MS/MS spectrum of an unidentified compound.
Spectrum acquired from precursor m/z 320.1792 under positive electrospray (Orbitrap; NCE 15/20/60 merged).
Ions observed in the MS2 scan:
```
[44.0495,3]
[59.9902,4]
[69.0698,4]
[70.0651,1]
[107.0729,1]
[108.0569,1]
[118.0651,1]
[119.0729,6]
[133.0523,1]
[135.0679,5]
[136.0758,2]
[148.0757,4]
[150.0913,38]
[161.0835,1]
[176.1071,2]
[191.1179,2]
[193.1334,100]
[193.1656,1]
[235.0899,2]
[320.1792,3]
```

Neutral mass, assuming [M+H]+: 320.1792 - 1.0073 = 319.1719 Da.
5 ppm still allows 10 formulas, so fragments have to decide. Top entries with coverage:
C17H25N3OS +0.3 ppm, 100%
C14H26FN3O2S -3.3 ppm, 92%
C14H23F2N3O3 +3.7 ppm, 89%
Best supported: C17H25N3OS, mass error +0.3 ppm, RDBE 7.
Candidate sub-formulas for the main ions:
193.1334 C11H17N2O+, loss of C6H9NS
150.0913 C9H12NO+, loss of C8H14N2S
135.0679 C8H9NO+, loss of C9H17N2S
119.0729 C8H9N+, loss of C9H17N2OS
69.0698 C5H9+, loss of C12H17N3OS
Portions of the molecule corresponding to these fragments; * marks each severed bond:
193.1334 *N1CCN(c2cccc(OC)c2)CC1
69.0698 *C1CCCC1
Everything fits COc1cccc(N2CCN(C(=S)NC3CCCC3)CC2)c1, a C17H25N3OS molecule.
